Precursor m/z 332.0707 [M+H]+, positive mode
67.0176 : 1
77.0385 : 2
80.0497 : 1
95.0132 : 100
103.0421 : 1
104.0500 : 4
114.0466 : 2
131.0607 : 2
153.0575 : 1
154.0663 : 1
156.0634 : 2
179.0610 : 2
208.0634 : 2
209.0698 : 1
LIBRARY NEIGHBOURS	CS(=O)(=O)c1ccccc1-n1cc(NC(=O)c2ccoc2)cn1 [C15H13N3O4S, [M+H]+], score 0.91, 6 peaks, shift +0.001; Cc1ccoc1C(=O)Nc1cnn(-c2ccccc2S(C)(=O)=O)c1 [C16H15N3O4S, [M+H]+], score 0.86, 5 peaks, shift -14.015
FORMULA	C15H13N3O4S
FRAGMENTS	95.0132 C5H3O2+
SMILES	CS(=O)(=O)c1ccccc1-n1cc(NC(=O)c2ccco2)cn1
INSTRUMENT	Bruker timsTOF Pro 2
COLLISION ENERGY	60 eV
CCS	174.2
